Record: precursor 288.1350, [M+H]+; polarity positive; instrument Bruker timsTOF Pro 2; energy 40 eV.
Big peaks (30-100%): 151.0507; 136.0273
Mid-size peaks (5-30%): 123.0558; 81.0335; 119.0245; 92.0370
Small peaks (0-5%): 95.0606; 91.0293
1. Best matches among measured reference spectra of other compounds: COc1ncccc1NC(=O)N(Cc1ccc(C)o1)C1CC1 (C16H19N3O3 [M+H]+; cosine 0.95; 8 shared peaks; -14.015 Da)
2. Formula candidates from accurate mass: C15H17N3O3 (+2.5 ppm), C13H19F2N3S (+3.3 ppm), C10H18ClN7O (+5.5 ppm), C15H17F4N (-6.9 ppm); 27 CHNOPSFCl formulas within 10 ppm
3. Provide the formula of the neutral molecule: C15H17N3O3
4. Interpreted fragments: 151.0507 C7H7N2O2+, 136.0273 C6H4N2O2+, 123.0558 C6H7N2O+, 119.0245 C6H3N2O+, 95.0606 C5H7N2+, 92.0370 C5H4N2+, 91.0293 C5H3N2+, 81.0335 C5H5O+
5. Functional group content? methoxy, urea, pyridine, furan
6. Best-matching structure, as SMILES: COc1ncccc1NC(=O)N(Cc1ccco1)C1CC1
7. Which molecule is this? 3-cyclopropyl-3-[(furan-2-yl)methyl]-1-(2-methoxypyridin-3-yl)urea
